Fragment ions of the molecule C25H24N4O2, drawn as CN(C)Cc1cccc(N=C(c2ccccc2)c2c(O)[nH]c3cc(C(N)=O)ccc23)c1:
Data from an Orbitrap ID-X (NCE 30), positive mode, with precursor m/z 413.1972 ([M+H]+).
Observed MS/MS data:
+++ (> 30 %) at m/z 325.134 [C22H17N2O+], 368.139 [C23H18N3O2+].
++ (5–30 %) at m/z 265.097 [C16H13N2O2+], 297.139 [C21H17N2+], 413.197 [C25H25N4O2+].
+ (≤ 5 %) at m/z 194.096 [C14H12N+], 222.092, 340.145 [C22H18N3O+], 351.113 [C23H15N2O2+].
